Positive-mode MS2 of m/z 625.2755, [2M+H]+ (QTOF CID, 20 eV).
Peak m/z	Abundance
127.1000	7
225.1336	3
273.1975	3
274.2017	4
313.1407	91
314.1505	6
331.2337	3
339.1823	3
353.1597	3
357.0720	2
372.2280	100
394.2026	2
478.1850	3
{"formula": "C15H16N6O2", "fragments": "313.1407 C15H17N6O2+", "smiles": "N(C(=O)NCc1nncn1CC)c1cc(-c2ccccc2)on1"}
